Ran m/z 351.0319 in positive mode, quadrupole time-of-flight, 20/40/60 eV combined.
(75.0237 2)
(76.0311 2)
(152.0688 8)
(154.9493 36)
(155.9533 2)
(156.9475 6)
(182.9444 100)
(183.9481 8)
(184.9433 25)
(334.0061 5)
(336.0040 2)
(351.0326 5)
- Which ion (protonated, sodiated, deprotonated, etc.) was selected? [M+H]+
- Determine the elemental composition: C13H14BrF3N2O
- Neutral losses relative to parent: H3N (ammonia) to 334.0061
- Which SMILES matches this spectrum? NC1CCC(C(F)(F)F)N(C(=O)c2ccccc2Br)C1
